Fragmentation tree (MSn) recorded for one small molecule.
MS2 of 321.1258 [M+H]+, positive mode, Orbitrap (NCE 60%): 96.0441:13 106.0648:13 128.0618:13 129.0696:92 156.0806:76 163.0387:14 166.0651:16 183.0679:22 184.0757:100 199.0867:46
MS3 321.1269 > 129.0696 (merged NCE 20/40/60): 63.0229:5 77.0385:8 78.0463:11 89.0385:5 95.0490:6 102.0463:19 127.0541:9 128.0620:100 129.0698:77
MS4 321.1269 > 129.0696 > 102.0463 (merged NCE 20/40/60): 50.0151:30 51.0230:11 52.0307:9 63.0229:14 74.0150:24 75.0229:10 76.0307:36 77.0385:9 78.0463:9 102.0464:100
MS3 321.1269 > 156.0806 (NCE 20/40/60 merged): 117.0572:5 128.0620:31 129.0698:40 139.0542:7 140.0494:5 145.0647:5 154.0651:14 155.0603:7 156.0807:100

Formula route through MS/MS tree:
C16H21N2O3S+ -(C5H11NO3S)-> C11H10N+
Formula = C16H20N2O3S
Name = N-METHYL-N-[(2-PHENOXYPYRIDIN-3-YL)METHYL]PROPANE-1-SULFONAMIDE
Smiles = CCCS(=O)(=O)N(C)Cc1cccnc1Oc1ccccc1
